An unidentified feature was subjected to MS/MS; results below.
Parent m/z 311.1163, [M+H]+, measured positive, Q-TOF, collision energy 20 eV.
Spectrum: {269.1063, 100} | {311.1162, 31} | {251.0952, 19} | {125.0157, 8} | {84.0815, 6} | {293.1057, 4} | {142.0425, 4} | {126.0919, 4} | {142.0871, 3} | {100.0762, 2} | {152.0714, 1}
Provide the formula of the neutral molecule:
C15H19ClN2O3
SMILES:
C(NC(=O)C1(O)CCCN(C(C)=O)C1)c1ccccc1Cl
Which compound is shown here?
1-acetyl-N-[(2-chlorophenyl)methyl]-3-hydroxypiperidine-3-carboxamide
